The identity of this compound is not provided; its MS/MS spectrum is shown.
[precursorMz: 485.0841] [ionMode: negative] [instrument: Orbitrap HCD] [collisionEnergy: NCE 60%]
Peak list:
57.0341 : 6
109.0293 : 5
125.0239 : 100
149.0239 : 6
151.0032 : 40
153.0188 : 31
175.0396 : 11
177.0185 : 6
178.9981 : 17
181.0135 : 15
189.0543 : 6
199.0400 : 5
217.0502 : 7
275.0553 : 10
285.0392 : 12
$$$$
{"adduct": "[M+Cl]-", "formula": "C21H22O11", "smiles": "CC1OC(Oc2cc(O)c3c(c2)OC(c2ccc(O)c(O)c2)C(O)C3=O)C(O)C(O)C1O", "name": "Taxifolin 7-O-rhamnoside", "reported_from": "Hypericum japonicum"}
